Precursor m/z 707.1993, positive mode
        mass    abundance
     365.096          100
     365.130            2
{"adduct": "[2M+Na]+", "formula": "C18H18N2O3S", "instrument": "Bruker timsTOF Pro 2", "collision_energy": "20/40/60 eV combined", "ccs": "255.9"}
